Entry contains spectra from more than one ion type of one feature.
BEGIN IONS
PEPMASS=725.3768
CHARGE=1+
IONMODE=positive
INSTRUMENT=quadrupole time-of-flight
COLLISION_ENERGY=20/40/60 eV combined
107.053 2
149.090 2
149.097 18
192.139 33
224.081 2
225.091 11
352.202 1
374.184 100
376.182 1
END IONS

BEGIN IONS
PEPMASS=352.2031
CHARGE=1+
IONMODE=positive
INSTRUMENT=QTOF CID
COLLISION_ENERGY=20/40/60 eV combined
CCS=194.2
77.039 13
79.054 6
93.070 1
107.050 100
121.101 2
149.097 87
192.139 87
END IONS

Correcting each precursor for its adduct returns 351.1938 from 725.3768 as [2M+Na]+, 351.1958 from 352.2031 as [M+H]+.
{"formula": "C21H25N3O2", "fragments": "from the [2M+Na]+ precursor, 374.184 C21H25N3NaO2+, 192.139 C12H18NO+, 149.097 C10H13O+", "smiles": "Cc1ccc(-c2noc(CN(C)Cc3cccc(OC(C)C)c3)n2)cc1"}
